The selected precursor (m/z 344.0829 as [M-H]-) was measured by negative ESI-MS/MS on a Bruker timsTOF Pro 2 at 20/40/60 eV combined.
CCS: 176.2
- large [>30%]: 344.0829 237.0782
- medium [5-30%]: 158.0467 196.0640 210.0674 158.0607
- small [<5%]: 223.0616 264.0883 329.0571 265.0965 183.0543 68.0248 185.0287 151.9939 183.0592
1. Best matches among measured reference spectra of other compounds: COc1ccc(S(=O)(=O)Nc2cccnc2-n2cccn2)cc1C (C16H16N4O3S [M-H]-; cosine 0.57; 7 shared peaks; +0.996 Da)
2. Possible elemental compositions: C15H15N5O3S (+1.8 ppm), C8H18ClFN7O3P (+5.9 ppm), C8H15F3N7O3P (-7.0 ppm); 86 CHNOPSFCl formulas within 10 ppm
3. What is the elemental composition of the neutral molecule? C15H15N5O3S
4. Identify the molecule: 4-methoxy-2-methyl-N-[2-(1H-1,2,4-triazol-1-yl)pyridin-3-yl]benzene-1-sulfonamide
5. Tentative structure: c1cnc(-n2cncn2)c(NS(=O)(=O)c2ccc(OC)cc2C)c1
